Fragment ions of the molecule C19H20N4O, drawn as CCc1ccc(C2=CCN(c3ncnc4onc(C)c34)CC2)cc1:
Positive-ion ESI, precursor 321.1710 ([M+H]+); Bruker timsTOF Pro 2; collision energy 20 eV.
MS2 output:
163.0620 100 C7H7N4O+
171.1177 8 C13H15+
290.1299 20 C18H16N3O+
321.1721 51 C19H21N4O+
CCS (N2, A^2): 184.8
